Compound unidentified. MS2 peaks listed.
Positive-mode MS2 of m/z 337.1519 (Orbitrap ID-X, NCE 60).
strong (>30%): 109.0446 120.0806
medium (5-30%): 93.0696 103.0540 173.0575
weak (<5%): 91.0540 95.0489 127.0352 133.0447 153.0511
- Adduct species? [M+H]+
- MolecularFormula: C18H19F3N2O
- SMILES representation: NC(CNC(=O)CC(c1ccccc1)C(F)(F)F)c1ccccc1
